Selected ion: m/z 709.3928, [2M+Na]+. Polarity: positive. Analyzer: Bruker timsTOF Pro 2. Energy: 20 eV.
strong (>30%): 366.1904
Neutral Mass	343.2008
Formula	C18H25N5O2
Fragments	366.1904 C18H25N5NaO2+
